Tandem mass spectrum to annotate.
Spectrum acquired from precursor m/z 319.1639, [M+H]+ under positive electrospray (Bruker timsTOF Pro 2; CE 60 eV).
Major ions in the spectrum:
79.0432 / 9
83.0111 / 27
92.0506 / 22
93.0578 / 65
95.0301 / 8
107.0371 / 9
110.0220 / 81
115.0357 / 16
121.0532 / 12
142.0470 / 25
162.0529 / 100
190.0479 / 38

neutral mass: 318.1555
precursor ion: C15H22F3N2O2+
formula: C15H21F3N2O2
smiles: CC(NCc1ccc(OCC(F)(F)F)nc1)C1CCCCO1
